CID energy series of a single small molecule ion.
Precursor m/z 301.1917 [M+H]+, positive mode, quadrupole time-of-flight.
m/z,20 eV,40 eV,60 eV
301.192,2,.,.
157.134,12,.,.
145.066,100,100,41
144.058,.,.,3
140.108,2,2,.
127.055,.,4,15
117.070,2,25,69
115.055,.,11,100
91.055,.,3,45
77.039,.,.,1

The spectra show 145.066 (C10H9O+) as the strongest signal at low energy, with 115.055 (C9H7+) taking its place at high energy.
{"fragments": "157.134 C8H17N2O+, 145.066 C10H9O+, 127.055 C10H7+, 117.070 C9H9+, 115.055 C9H7+, 91.055 C7H7+", "formula": "C18H24N2O2", "name": "N-(4-{[(1S)-1-(1-benzofuran-2-yl)ethyl]amino}cyclohexyl)acetamide", "smiles": "CC(=O)NC1CCC(NC(C)c2cc3ccccc3o2)CC1"}
